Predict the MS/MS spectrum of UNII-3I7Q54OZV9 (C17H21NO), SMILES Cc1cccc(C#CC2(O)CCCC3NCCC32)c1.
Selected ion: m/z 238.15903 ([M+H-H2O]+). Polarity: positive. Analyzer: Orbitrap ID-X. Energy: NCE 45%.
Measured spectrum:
质荷比|相对强度|归属
208.11181|100|C15H14N+
105.06948|99|C8H9+
155.08507|87|C12H11+
238.15896|74|C17H20N+
170.09627|61|C12H12N+
210.12761|60|C15H16N+
129.06947|54|C10H9+
223.13514|49|C16H17N+
209.11954|47|C15H15N+
132.08034|42|C9H10N+
206.10840|35|C16H14+
222.12738|34|C16H16N+
196.11190|30|C14H14N+
133.08832|28|C9H11N+
178.07765|25|C14H10+
179.08502|23|C14H11+
